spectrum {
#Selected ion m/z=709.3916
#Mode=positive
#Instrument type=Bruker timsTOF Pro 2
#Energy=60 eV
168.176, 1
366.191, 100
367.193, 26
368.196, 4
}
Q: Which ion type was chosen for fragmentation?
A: [2M+Na]+
Q: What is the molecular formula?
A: C18H25N5O2
Q: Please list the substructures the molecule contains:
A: amide, piperidine, pyrazole
Q: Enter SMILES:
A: O=C(Cn1ncn2nccc2c1=O)N1CCCC2(CCCCCC2)C1
